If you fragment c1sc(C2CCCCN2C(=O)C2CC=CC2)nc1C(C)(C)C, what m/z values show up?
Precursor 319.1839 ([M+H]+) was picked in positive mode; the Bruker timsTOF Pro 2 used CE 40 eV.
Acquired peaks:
strong (>30%): 84.081 [C5H10N+] 142.069 [C7H12NS+] 208.116 [C12H18NS+]
medium (5-30%): 67.054 [C5H7+] 70.065 [C4H8N+] 156.084 [C8H14NS+] 225.142 [C12H21N2S+]
weak (<5%): 95.049 [C6H7O+] 154.069 [C8H12NS+] 193.092 [C11H15NS+] 210.113 319.183 [C18H27N2OS+]
CCS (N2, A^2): 175.0
